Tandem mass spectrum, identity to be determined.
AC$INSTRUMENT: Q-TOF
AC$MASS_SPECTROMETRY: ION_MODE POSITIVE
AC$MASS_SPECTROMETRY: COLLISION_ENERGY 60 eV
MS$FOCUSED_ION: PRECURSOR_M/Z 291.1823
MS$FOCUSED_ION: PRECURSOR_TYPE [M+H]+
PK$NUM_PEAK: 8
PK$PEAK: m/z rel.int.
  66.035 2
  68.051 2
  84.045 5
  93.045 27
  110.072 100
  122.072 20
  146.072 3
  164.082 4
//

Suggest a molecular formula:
C15H22N4O2
Best-matching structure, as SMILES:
CCC(CC)N1CC(C(=O)Nc2nccc(C)n2)CC1=O
